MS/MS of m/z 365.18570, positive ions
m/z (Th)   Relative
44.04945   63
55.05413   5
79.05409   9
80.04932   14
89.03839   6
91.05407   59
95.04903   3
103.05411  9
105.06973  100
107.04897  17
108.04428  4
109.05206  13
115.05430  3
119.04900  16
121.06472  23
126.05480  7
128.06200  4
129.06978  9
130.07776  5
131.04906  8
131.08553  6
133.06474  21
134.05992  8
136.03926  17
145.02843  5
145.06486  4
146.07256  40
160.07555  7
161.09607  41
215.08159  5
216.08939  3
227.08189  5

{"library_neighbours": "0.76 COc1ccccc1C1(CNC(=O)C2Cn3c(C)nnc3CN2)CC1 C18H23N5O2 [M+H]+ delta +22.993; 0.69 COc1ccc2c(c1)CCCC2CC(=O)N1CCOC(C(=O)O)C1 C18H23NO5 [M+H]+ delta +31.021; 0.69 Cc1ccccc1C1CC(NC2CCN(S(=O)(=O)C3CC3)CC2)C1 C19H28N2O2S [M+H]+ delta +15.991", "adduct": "[M+H]+", "formula": "C22H24N2O3", "fragments": "161.09607 C11H13O+; 146.07256 C10H10O+; 105.06973 C8H9+; 91.05407 C7H7+; 44.04945 C2H6N+", "rdbe": "12", "smiles": "COc1ccccc1C1(CNC(=O)C2CN(C)C(=O)c3ccccc32)CC1", "instrument": "Orbitrap ID-X", "collision_energy": "60% (normalized)"}
